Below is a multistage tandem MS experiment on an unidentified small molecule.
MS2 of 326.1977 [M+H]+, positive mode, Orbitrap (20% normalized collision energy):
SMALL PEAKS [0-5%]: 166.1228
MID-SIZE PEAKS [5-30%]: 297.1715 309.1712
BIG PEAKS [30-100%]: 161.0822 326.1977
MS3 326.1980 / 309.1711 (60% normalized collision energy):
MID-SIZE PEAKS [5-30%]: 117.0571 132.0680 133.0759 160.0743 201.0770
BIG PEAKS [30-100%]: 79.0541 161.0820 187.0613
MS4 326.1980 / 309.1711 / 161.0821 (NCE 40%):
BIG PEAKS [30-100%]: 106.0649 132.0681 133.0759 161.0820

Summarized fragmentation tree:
C18H24N5O+, minus H3N gives C18H21N4O+, minus C10H12O gives C8H9N4+
- Which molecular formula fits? C18H23N5O
- Assigned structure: O=C(CC1CNC2CCCCC12)Nc1cncc(-c2ccn[nH]2)c1
